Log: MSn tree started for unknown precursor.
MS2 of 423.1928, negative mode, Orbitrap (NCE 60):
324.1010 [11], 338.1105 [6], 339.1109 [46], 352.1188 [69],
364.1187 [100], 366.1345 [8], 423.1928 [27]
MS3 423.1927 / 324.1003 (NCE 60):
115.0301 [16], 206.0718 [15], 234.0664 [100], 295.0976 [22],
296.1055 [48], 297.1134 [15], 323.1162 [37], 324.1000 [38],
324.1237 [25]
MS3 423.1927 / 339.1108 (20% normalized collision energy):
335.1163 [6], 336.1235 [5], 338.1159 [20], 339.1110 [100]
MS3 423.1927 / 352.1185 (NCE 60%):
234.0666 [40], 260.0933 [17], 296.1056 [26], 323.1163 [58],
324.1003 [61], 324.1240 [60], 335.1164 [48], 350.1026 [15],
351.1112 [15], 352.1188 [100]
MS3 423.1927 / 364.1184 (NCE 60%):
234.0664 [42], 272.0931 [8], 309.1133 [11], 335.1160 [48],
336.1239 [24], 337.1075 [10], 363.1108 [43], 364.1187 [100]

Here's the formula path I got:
C25H23N6O-, minus C5H11N2 gives C20H12N4O-
C25H23N6O-, minus C5H10N gives C20H13N5O-
C25H23N6O-, minus C4H9N gives C21H14N5O-
C25H23N6O-, minus C3H9N gives C22H14N5O-
Question: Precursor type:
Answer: [M-H]-
Question: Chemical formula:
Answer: C25H24N6O
Question: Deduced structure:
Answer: CN1CCN(c2ccc3nc(-c4ccc5nc(-c6cccc(O)c6)[nH]c5c4)[nH]c3c2)CC1
Question: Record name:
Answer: meta-Hoechst
